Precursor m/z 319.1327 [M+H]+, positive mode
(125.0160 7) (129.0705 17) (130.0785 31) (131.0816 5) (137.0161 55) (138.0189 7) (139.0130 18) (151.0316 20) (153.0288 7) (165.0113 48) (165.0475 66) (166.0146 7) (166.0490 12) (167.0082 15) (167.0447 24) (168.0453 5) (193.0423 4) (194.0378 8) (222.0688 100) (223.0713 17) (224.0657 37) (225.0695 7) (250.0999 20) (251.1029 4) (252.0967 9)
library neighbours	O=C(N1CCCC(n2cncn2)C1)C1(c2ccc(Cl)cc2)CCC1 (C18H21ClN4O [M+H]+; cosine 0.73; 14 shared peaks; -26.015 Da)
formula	C16H19ClN4O
fragments	222.0688 C12H13ClNO+; 165.0475 C10H10Cl+; 165.0113 C9H6ClO+; 137.0161 C8H6Cl+; 130.0785 C10H10+
diagnostic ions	125.0160 = chlorobenzyl
smiles	C(CCNC(=O)C1(c2cccc(Cl)c2)CCC1)n1cncn1
name	1-(3-chlorophenyl)-N-[3-(1H-1,2,4-triazol-1-yl)propyl]cyclobutane-1-carboxamide
instrument	Bruker timsTOF Pro 2
collision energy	40 eV
ccs	170.7
